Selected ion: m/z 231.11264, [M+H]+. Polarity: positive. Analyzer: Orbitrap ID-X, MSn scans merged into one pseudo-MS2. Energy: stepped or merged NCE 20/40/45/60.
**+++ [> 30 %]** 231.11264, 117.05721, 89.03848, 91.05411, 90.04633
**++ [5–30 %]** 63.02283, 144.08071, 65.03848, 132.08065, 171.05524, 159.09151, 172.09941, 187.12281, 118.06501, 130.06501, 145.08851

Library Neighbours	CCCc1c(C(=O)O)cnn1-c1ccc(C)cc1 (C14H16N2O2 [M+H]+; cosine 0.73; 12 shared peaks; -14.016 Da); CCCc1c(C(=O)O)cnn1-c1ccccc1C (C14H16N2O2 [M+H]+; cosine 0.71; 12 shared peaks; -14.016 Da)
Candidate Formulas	C13H14N2O2 (-0.7 ppm), C10H18ClF3 (+2.0 ppm), C8H15ClN6 (+3.0 ppm), C8H14F4N2O (+4.9 ppm); 7 CHNOPSFCl formulas within 5 ppm
Formula	C13H14N2O2
Fragments	187.12281 C12H15N2+; 172.09941 C11H12N2+; 171.05524 C10H7N2O+; 159.09151 C10H11N2+; 91.05411 C7H7+; 90.04633 C7H6+; 89.03848 C7H5+
Smiles	CCc1c(C(=O)O)cnn1-c1ccccc1C
